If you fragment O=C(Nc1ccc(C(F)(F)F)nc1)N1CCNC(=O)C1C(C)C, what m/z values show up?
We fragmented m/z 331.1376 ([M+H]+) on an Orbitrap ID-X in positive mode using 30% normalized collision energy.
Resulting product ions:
72.081 199
98.096 140
115.123 999
141.102 88
143.118 78
169.097 63
189.027 618
232.069 160
